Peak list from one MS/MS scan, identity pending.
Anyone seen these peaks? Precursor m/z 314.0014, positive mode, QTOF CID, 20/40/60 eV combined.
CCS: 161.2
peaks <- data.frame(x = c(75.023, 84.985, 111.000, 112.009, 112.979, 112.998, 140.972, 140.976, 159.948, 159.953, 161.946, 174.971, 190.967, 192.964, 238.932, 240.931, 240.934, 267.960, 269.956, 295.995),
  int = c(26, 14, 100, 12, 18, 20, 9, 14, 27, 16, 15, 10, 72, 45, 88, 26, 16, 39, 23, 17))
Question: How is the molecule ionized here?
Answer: [M+H]+
Question: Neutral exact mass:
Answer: 312.9942
Question: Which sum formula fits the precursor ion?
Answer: C10H14Cl2NO4S+
Question: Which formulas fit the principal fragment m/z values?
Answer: 295.995 C10H12Cl2NO3S+, 267.960 C8H8Cl2NO3S+, 238.932 C7H5Cl2O3S+, 174.971 C7H5Cl2O+, 111.000 C6H4Cl+
Question: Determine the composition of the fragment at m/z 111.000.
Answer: C6H4Cl+
Question: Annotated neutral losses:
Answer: H2O (water) to 295.995
Question: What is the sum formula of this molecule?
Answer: C10H13Cl2NO4S
Question: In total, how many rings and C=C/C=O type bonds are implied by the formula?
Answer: 4
Question: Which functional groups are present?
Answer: alcohol, methoxy, sulfonamide, benzene ring, aryl chloride
Question: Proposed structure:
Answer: c1(Cl)ccc(S(=O)(=O)NCC(C)O)c(OC)c1Cl
